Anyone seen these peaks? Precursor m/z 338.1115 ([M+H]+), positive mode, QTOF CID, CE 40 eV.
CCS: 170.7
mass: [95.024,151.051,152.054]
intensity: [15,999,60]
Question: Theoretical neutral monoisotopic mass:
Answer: 337.1038
Question: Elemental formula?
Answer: C16H14F3N3O2
Question: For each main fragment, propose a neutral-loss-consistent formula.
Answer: 151.051 C7H7N2O2+
Question: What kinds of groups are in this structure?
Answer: amide, benzene ring, pyrazole, trifluoromethyl
Question: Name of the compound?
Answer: 1-{5H,6H,7H-pyrazolo[3,2-b][1,3]oxazine-2-carbonyl}-4-(trifluoromethyl)-2,3-dihydro-1H-indole
Question: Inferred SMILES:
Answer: O=C(c1cc2n(n1)CCCO2)N1CCc2c1cccc2C(F)(F)F
